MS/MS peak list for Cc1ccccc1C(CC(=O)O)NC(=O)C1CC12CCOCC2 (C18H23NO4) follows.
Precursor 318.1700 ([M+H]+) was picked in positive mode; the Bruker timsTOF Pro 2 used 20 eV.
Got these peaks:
m/z;intensity [%]
77.0386;4
91.0547;8
93.0702;59
120.0812;12
121.0652;59
139.0757;100
145.0651;7
156.1024;53
162.0923;3
163.0759;45
180.1017;16
258.1495;18
300.1594;6
318.1696;14
